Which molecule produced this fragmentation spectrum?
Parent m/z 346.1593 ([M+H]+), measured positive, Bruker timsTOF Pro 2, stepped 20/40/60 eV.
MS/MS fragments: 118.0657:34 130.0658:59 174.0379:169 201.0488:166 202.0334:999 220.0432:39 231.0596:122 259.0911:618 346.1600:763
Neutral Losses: C4H9NO (morpholine) to 259.0911
Formula: C18H23N3O2S
Smiles: Cc1ccc(-c2nc(C(=O)NCCCN3CCOCC3)cs2)cc1
